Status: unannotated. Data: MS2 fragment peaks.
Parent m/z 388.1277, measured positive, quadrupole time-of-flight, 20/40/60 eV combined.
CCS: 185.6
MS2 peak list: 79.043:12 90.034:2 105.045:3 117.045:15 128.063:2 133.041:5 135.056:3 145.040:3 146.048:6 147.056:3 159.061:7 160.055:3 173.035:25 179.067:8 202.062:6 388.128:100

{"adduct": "[M+H]+", "formula": "C20H16F3N3O2", "smiles": "O=C(c1coc(-c2cccnc2)n1)N1CCCC1(c1ccccc1)C(F)(F)F"}
